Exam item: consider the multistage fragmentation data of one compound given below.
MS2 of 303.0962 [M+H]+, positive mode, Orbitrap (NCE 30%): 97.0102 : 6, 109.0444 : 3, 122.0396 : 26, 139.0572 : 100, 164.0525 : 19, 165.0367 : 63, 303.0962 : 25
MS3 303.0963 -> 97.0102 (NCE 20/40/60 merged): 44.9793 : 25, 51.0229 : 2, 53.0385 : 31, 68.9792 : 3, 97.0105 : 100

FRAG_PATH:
C16H16FN2OS+ -(C11H11FN2O)-> C5H5S+
Question: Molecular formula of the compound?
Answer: C16H15FN2OS
Question: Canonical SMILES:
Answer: O=C(NN=Cc1cccc(F)c1)c1csc2c1CCCC2
